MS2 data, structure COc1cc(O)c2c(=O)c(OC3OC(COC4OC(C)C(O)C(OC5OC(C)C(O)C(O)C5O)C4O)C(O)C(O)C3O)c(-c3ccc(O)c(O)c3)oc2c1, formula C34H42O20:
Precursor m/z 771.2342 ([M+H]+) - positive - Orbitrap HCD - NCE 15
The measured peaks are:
317.0658 100 C16H13O7+
479.1180 8 C22H23O12+
163.0602 4 C6H11O5+
129.0546 4 C6H9O3+
147.0651 3 C6H11O4+
85.0283 3 C4H5O2+
